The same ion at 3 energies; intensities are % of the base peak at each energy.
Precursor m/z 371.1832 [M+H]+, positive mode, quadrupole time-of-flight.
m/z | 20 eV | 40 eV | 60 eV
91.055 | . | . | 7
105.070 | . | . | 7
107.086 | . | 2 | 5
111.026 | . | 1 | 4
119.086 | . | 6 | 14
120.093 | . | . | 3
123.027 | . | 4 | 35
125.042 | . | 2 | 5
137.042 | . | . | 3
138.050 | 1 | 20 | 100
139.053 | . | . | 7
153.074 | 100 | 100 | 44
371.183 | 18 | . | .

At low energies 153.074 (C9H13S+) dominates the spectrum; 138.050 (C8H10S+) does so at high energies.
fragments: 153.074 C9H13S+, 138.050 C8H10S+, 123.027 C7H7S+, 119.086 C9H11+
formula: C18H30N2O2S2
smiles: CC(C)(C)c1ccc(CN2CCC(N3CCS(=O)(=O)CC3)CC2)s1
